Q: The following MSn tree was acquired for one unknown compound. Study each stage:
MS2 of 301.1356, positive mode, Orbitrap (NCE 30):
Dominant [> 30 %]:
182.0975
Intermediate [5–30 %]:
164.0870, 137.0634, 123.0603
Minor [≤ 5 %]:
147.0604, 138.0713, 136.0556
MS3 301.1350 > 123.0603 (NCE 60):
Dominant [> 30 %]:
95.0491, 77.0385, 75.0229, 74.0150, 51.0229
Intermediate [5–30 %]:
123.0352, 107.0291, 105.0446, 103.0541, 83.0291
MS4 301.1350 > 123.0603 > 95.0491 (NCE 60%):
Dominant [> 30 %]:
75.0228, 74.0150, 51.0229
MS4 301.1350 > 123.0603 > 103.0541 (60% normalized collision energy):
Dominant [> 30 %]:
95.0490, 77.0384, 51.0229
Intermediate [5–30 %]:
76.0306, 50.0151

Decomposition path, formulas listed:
C17H18FN2O2+ -(C9H10N2O2)-> C8H8F+ -(FH)-> C8H7+
Question: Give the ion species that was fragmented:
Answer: [M+H]+
Question: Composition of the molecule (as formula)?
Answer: C17H17FN2O2
Question: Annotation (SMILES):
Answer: O=C(Nc1ccccc1)N1CCOC(c2ccc(F)cc2)C1
